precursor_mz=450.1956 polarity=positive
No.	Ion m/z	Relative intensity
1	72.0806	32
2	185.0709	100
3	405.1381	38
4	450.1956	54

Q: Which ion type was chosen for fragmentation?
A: [M+H]+
Q: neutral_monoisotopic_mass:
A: 449.1885
Q: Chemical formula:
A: C24H27N5O2S
Q: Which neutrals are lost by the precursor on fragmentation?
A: C2H7N (dimethylamine or ethylamine) to 405.1381
Q: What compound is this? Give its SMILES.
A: COc1ccc(C)c2sc(N(CCN(C)C)C(=O)c3cnn(-c4ccccc4)c3C)nc12
Q: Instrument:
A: Orbitrap ID-X
Q: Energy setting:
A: NCE 20
